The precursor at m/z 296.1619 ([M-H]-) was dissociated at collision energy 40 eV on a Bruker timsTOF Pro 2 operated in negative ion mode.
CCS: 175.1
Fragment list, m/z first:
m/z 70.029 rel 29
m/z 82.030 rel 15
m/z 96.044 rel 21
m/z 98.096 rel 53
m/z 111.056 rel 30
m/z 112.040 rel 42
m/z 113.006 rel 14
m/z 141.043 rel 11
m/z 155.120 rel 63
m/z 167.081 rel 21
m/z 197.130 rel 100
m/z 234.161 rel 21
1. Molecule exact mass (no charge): 297.1689
2. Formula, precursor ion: C14H22N3O4-
3. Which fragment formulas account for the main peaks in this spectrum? 234.161 C13H20N3O-, 197.130 C10H17N2O2-, 155.120 C8H15N2O-, 112.040 C5H6NO2-, 111.056 C5H7N2O-, 98.096 C6H12N-, 96.044 C5H6NO-, 70.029 C3H4NO-
4. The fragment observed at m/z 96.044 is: C5H6NO-
5. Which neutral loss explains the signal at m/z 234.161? CH2O3
6. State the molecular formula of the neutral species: C14H23N3O4
7. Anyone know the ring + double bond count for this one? 5
8. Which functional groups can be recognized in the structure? carboxylic acid, amide, lactam, secondary amine, piperazine, pyrrolidine
9. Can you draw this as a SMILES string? CC(C)CN1CCN(C(=O)C2CCC(C(=O)O)N2)CC1=O
10. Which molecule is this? (2S,5R)-5-[4-(2-methylpropyl)-3-oxopiperazine-1-carbonyl]pyrrolidine-2-carboxylic acid
